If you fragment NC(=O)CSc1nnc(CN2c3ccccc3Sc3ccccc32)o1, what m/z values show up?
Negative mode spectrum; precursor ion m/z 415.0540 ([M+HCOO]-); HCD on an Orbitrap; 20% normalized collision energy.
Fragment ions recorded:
TALL (30-100%) at m/z 44.9976.
MEDIUM (5-30%) at m/z 41.9979,87.9854,88.9932,128.9991,130.0070,171.0094,237.0474,369.0460.
SHORT (0-5%) at m/z 112.9806,198.0367,268.0114.
